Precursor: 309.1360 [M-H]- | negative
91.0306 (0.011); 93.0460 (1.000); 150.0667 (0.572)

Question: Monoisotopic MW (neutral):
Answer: 310.1430
Question: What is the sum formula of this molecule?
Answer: C17H18N4O2
Question: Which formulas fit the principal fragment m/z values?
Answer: 150.0667 C7H8N3O-, 93.0460 C5H5N2-
Question: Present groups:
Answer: amide, urea, benzene ring, pyridine
Question: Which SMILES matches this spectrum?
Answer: C(=O)(NC)c1cccc(NC(=O)NC2Cc3ccccc3C2)n1
Question: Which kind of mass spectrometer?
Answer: Bruker timsTOF Pro 2
Question: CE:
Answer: 40 eV
Question: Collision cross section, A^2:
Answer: 183.3
